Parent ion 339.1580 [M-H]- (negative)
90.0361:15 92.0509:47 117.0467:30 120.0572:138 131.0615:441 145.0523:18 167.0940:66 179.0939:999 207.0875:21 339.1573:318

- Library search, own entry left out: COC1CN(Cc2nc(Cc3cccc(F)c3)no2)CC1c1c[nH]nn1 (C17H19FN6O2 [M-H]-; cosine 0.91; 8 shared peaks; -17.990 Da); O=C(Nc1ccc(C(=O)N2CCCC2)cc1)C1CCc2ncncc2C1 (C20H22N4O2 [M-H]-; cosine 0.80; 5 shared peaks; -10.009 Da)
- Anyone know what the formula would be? C17H20N6O2
- Precursor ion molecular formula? C17H19N6O2-
- Determine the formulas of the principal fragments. 179.0939 C8H11N4O-; 131.0615 C8H7N2-; 120.0572 C6H6N3-
- Which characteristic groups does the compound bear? methoxy; tertiary amine; benzene ring; pyrrolidine
- Resolved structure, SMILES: n1oc(CN2CC(OC)C(c3c[nH]nn3)C2)nc1Cc1ccccc1
- Record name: 3-benzyl-5-{[(3S,4S)-3-methoxy-4-(1H-1,2,3-triazol-4-yl)pyrrolidin-1-yl]methyl}-1,2,4-oxadiazole
- Which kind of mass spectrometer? Bruker timsTOF Pro 2
- Collision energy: stepped 20/40/60 eV
- CCS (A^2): 183.8
